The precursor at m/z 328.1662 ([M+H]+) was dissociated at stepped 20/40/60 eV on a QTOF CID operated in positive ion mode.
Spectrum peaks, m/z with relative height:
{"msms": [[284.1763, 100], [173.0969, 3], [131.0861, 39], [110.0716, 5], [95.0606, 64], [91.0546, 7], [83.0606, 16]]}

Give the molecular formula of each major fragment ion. 284.1763 C17H22N3O+, 131.0861 C10H11+, 110.0716 C5H8N3+, 95.0606 C5H7N2+, 91.0546 C7H7+, 83.0606 C4H7N2+
Assignment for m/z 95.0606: C5H7N2+
Molecular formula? C18H21N3O3
Double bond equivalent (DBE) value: 10
What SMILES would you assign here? Cn1nccc1C(NC(=O)CC1CCCc2ccccc21)C(=O)O
